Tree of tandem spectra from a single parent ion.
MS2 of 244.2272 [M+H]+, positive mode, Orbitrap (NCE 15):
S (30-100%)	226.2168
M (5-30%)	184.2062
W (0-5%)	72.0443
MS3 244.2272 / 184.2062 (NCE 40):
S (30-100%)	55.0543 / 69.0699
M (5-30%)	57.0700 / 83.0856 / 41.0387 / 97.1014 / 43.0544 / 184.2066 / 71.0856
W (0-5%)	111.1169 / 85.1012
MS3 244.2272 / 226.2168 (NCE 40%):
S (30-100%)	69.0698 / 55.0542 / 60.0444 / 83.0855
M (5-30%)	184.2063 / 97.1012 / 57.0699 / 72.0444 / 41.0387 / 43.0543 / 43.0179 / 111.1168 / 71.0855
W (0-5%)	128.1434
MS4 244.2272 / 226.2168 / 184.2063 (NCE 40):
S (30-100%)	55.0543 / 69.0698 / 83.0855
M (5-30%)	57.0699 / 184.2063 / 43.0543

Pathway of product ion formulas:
C14H30NO2+, minus C2H4O2 gives C12H26N+
C14H30NO2+, minus H2O gives C14H28NO+, minus C2H2O gives C12H26N+
Question: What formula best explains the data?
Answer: C14H29NO2
Question: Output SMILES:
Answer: CC(=O)NCCCCCCCCCC(C)(C)O
Question: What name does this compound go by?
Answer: N-(10-hydroxy-10-methylundecyl)acetamide
